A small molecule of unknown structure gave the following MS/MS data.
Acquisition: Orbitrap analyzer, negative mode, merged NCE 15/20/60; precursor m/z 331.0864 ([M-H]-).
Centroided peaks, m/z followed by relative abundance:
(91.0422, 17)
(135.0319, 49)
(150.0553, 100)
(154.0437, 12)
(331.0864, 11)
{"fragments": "150.0553 C8H8NO2-; 135.0319 C5H3N4O-; 91.0422 C6H5N-", "formula": "C15H16N4O3S", "smiles": "COC(=O)c1ccc(NC(=O)Nc2c3c(nn2C)CSC3)cc1", "name": "methyl 4-{[(2-methyl-2,6-dihydro-4H-thieno[3,4-c]pyrazol-3-yl)carbamoyl]amino}benzoate"}
